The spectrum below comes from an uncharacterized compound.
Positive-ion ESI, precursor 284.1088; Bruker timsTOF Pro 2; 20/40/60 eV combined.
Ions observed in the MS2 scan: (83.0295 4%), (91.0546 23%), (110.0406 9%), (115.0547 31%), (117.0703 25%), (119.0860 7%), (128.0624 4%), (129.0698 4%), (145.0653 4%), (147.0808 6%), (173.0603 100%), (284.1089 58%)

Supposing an [M+H]+ ion, M works out to 284.1088 - 1.0073 = 283.1015 Da.
26 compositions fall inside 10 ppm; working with C17H14FNO2 (+2.4 ppm; RDBE 11).
Subformula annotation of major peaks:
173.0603 C11H9O2+, loss of C6H6FN
147.0808 C10H11O+, loss of C7H4FNO
145.0653 C10H9O+, loss of C7H6FNO
129.0698 C10H9+, loss of C7H6FNO2
128.0624 C10H8+, loss of C7H7FNO2
119.0860 C9H11+, loss of C8H4FNO2
117.0703 C9H9+, loss of C8H6FNO2
115.0547 C9H7+, loss of C8H8FNO2
110.0406 C6H5FN+, loss of C11H10O2
Rough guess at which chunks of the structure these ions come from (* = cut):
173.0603 *C(=O)c1oc2ccc(C)cc2c1C
147.0808 *c1oc2ccc(C)cc2c1C
145.0653 *c1oc2ccc(C)cc2c1C
110.0406 *Nc1ccccc1F
The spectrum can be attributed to N-(2-fluorophenyl)-3,5-dimethyl-1-benzofuran-2-carboxamide, C17H14FNO2, o1c(C(=O)Nc2ccccc2F)c(C)c2cc(C)ccc12.
